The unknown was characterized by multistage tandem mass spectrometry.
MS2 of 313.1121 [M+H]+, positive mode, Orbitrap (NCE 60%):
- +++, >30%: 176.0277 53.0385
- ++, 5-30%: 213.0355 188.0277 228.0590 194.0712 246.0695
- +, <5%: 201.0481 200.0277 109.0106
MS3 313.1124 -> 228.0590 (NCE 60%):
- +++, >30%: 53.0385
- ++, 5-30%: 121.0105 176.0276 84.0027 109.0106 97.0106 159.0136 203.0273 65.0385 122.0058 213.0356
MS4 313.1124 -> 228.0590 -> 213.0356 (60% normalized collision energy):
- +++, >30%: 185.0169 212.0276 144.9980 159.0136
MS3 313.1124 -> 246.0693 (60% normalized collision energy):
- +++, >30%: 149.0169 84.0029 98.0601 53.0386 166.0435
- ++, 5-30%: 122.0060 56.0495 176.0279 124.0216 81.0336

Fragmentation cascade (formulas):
C16H17N4OS+ -(C4H7NO)-> C12H10N3S+ -(CH3)-> C11H7N3S+
Question: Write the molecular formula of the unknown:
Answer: C16H16N4OS
Question: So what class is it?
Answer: Pyrazolopyrimidines / Pyrazolo1,5-apyrimidines
Question: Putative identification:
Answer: N-CYCLOPROPYL-7-ETHYL-2-(THIOPHEN-3-YL)PYRAZOLO[1,5-A]PYRIMIDINE-5-CARBOXAMIDE
Question: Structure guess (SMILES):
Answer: CCc1cc(C(=O)NC2CC2)nc2cc(-c3ccsc3)nn12
